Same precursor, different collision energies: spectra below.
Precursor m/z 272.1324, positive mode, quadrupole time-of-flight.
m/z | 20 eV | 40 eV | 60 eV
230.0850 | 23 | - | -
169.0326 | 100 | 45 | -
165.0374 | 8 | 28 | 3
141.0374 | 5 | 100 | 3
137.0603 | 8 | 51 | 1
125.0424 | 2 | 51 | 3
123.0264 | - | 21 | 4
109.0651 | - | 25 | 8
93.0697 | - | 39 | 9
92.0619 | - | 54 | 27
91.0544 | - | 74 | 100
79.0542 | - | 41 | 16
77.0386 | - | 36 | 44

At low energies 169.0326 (C8H9O2S+) dominates the spectrum; 91.0544 (C7H7+) does so at high energies.
Ion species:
[M+H]+
Dominant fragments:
230.0850 C10H16NO3S+; 169.0326 C8H9O2S+; 165.0374 C9H9OS+; 141.0374 C7H9OS+; 125.0424 C7H9S+; 123.0264 C7H7S+; 93.0697 C7H9+; 92.0619 C7H8+
What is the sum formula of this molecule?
C13H21NO3S
Give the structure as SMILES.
CCCOc1cc(C)c(C)cc1S(=O)(=O)N(C)C
